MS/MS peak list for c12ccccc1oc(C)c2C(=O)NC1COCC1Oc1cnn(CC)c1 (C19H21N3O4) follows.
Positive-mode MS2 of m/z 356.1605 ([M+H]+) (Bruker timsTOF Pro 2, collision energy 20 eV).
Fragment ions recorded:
| m/z | rel. int. | ion |
|---|---|---|
| 113.0716 | 100 | C5H9N2O+ |
| 159.0440 | 99 | C10H7O2+ |
| 244.1020 | 60 |  |
| 356.1618 | 46 | C19H22N3O4+ |
| 176.0686 | 40 |  |
| 211.0757 | 38 | C14H11O2+ |
CCS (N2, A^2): 191.5
